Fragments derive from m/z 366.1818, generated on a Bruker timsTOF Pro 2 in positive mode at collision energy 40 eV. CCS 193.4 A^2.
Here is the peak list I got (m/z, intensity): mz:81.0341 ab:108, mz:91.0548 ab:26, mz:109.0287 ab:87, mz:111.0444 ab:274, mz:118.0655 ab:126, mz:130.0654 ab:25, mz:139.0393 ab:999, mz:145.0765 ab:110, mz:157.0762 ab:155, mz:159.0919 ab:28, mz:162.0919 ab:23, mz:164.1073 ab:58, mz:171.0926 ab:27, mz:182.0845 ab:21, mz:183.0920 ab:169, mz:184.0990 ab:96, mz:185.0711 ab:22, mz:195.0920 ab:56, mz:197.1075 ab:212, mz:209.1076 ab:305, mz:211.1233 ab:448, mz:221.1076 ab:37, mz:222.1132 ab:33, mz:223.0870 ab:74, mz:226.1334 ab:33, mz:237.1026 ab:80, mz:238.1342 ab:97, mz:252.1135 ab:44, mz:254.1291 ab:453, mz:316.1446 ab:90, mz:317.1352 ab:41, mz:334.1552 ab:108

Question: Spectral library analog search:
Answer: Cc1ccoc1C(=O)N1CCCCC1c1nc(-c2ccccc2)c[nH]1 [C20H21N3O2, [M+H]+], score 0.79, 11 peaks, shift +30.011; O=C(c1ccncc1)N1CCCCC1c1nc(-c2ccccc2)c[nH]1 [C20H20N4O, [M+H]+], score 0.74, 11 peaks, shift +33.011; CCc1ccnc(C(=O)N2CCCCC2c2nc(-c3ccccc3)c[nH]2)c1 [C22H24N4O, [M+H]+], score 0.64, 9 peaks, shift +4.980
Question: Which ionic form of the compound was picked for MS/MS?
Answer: [M+H]+
Question: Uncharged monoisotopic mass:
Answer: 365.1739
Question: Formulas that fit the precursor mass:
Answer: C12H25FN7O3P (+1.3 ppm), C21H23N3O3 (+1.6 ppm), C19H28NO4P (-2.9 ppm), C18H33Cl2NS (+9.4 ppm); 55 CHNOPSFCl formulas within 10 ppm
Question: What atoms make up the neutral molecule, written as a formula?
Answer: C21H23N3O3
Question: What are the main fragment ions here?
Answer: 254.1291 C15H16N3O+; 211.1233 C14H15N2+; 209.1076 C14H13N2+; 139.0393 C7H7O3+; 111.0444 C6H7O2+
Question: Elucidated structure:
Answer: COCc1ccc(C(=O)N2CCCCC2c2nc(-c3ccccc3)c[nH]2)o1
